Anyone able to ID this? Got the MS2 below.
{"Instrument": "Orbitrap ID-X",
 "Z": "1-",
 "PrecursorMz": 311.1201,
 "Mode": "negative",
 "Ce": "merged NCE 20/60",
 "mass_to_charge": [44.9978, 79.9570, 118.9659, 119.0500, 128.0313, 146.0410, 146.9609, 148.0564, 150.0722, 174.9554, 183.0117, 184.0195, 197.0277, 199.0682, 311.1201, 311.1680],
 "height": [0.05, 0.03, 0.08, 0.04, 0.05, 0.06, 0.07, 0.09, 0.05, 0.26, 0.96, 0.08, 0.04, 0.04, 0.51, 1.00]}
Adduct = [M-H]-
Formula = C18H17FN2O2
Smiles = O=C(c1ccc(C2CC2)[nH]c1=O)N1CCCc2cc(F)ccc21
